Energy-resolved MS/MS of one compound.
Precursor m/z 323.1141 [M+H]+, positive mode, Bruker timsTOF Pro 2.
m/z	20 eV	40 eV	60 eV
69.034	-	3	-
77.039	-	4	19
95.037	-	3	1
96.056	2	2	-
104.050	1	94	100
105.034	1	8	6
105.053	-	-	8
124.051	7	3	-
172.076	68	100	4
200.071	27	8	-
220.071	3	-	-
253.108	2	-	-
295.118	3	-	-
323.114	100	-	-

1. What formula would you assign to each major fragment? 172.076 C11H10NO+, 77.039 C6H5+
2. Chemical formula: C17H14N4O3
3. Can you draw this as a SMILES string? Cc1oc(-c2ccccc2)nc1Cc1nc(Cc2ccon2)no1
4. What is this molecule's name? 5-[(5-methyl-2-phenyl-1,3-oxazol-4-yl)methyl]-3-[(1,2-oxazol-3-yl)methyl]-1,2,4-oxadiazole
